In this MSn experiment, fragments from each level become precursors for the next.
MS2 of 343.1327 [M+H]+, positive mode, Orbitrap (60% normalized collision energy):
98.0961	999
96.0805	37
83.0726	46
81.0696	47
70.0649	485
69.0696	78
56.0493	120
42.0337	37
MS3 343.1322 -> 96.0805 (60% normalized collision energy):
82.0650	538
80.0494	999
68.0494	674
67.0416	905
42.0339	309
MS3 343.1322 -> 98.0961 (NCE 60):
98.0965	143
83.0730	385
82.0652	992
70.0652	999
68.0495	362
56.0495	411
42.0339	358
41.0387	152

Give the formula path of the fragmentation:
C15H23N2O5S+ -(C9H13NO5S)-> C6H10N+
C15H23N2O5S+ -(C9H11NO5S)-> C6H12N+
Q: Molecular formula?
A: C15H22N2O5S
Q: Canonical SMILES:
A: N1CCCC(NS(=O)(=O)c2ccc(C(=O)OC)c(OC)c2)C1C
